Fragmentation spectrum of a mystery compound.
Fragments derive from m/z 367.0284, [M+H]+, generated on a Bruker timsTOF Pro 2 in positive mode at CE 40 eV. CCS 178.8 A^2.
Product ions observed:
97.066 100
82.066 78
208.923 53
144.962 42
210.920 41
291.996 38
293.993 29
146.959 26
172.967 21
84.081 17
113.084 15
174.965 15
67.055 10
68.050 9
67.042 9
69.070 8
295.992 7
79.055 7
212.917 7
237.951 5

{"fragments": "291.996 C11H12Cl2NO2S+, 208.923 C6H3Cl2O2S+, 97.066 C6H9O+, 84.081 C5H10N+, 82.066 C5H8N+", "formula": "C13H16Cl2N2O4S", "rdbe": "6", "smiles": "NC(=O)C1(CNS(=O)(=O)c2cc(Cl)ccc2Cl)CCOCC1"}
